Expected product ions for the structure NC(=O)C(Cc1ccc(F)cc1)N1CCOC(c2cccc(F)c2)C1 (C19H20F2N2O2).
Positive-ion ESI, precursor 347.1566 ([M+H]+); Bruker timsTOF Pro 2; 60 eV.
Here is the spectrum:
77.0386=23% = C6H5+, 103.0545=69% = C8H7+, 109.0451=100% = C7H6F+, 123.0606=25% = C8H8F+, 133.0453=23% = C9H6F+, 135.0511=47%, 148.0564=50%, 150.0719=40%
CCS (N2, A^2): 183.5
